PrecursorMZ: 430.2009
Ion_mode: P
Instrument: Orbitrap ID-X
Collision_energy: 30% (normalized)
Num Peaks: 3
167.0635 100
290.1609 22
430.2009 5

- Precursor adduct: [M+H]+
- Calculate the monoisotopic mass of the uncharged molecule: 429.1947
- Composition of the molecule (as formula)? C20H27N7O2S
- Product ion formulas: 290.1609 C14H20N5O2+, 167.0635 C8H11N2S+
- Groups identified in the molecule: thioether, piperidine, imidazole, pyrimidine
- Which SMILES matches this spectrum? Cc1cc(C)nc(SCCn2c(N3CCC(C)CC3)nc3c2c(=O)[nH]c(=O)n3C)n1
